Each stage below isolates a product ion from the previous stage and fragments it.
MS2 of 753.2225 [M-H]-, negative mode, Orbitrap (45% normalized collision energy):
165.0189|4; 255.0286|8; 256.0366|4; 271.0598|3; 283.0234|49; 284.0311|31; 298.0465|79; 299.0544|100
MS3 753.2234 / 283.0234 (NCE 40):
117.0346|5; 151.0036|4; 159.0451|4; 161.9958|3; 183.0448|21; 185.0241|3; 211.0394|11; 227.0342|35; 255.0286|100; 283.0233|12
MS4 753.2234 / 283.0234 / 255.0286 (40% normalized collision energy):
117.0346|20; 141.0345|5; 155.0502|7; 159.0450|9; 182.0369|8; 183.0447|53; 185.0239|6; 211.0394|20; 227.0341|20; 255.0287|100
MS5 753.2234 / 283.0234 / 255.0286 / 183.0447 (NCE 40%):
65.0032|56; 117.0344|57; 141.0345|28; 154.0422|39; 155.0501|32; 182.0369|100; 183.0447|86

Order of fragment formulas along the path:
C34H41O19-, minus C19H34O13 gives C15H7O6-, minus CO gives C14H7O5-
Formula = C34H42O19
Class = Phenylpropanoids and polyketides > Flavonoids > Flavonoid glycosides
Smiles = COc1cc(O)c2c(=O)c(OC3OC(COC4OC(C)C(O)C(OC5OC(C)C(O)C(O)C5O)C4O)C(O)C(O)C3O)c(-c3ccc(O)cc3)oc2c1
Name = Catharticin
Main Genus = Rhamnus
